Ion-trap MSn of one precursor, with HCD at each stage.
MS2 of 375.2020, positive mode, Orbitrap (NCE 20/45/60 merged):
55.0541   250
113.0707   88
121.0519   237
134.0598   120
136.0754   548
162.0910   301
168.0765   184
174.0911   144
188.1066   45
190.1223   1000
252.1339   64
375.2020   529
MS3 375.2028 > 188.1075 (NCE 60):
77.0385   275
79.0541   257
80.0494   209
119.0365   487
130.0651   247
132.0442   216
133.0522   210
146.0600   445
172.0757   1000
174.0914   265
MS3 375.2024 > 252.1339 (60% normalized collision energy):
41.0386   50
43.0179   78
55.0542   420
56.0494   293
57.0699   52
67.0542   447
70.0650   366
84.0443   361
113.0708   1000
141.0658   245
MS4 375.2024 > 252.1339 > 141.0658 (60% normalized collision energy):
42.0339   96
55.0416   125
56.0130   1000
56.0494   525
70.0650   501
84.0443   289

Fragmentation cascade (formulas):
C19H27N4O4+ -(C7H13N3O3)-> C12H14NO+
C19H27N4O4+ -(C7H9NO)-> C12H18N3O3+ -(C6H9NO)-> C6H9N2O2+
1. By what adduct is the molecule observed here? [M+H]+
2. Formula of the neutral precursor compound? C19H26N4O4
3. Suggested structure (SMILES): COc1ccccc1N1CCC(NC(=O)CN2C(=O)NC(C)(C)C2=O)CC1
